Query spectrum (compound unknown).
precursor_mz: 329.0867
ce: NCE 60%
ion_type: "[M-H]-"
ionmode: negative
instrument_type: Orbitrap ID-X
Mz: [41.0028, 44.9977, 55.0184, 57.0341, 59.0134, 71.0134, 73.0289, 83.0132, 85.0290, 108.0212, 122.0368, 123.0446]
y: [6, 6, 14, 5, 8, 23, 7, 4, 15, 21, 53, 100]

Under [M-H]-, neutral M equals 329.0867 + 1.0073 = 330.0940 Da.
With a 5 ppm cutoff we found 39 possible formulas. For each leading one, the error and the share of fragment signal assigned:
C11H10N10O3 +0.7 ppm, 100%
C14H18O9 -3.3 ppm, 100%
C12H17F3O7 +4.1 ppm, 100%
C18H18O4S +4.2 ppm, 100%
Rather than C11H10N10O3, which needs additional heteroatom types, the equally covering C14H18O9 is selected (-3.3 ppm, RDBE 6).
Product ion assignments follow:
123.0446 C7H7O2-, loss of C7H10O7
122.0368 C7H6O2-, loss of C7H11O7
108.0212 C6H4O2-, loss of C8H13O7
85.0290 C4H5O2-, loss of C10H12O7
71.0134 C3H3O2-, loss of C11H14O7
59.0134 C2H3O2-, loss of C12H14O7; acetate or sugar cross-ring ion
55.0184 C3H3O-, loss of C11H14O8
Substructure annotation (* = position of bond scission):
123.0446 *Cc1cc(O)ccc1O*
122.0368 *Cc1cc(O)ccc1O*
108.0212 *Oc1ccc(O)cc1*
71.0134 *C(O)C(*)CO
Everything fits Phaseoloidin, C14H18O9, SMILES O=C(O)Cc1cc(O)ccc1OC1OC(CO)C(O)C(O)C1O.
Biosynthetic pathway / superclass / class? Shikimates and Phenylpropanoids > Phenolic acids (C6-C1) > Simple phenolic acids
Name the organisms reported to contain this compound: Entada phaseoloides, Entada rheedei, Entada pursaetha
